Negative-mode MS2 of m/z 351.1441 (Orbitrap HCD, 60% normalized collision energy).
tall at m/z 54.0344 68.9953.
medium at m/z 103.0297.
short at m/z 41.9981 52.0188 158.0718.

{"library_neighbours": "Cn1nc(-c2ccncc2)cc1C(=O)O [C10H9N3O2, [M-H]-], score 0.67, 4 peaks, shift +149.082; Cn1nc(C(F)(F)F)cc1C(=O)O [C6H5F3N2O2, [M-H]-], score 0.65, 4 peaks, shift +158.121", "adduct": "[M-H]-", "formula": "C17H19F3N4O", "fragments": "158.0718 C9H8N3-, 68.9953 CF3-", "smiles": "FC(F)(F)C1(NC(=O)c2cc(-c3cccnc3)nn2C)CCCCC1"}
